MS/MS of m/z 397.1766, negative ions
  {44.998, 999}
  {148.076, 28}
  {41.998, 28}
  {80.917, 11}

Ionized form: [M+HCOO]-
State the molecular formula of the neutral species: C21H24N2O3
What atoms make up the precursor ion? C22H25N2O5-
Best-matching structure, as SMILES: COc1ccc(N2CC(CNC(=O)c3ccc(C)c(C)c3)CC2=O)cc1
Instrument: Orbitrap ID-X
Which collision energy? NCE 60
